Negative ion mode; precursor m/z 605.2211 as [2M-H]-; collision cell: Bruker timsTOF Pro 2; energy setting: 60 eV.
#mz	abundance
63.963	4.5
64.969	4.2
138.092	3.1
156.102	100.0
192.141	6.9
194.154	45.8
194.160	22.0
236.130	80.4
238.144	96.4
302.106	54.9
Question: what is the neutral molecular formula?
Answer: C13H21NO5S
Question: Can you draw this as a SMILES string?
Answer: O=C(O)CCC1CCCCN1C(=O)C1CCS(=O)(=O)C1
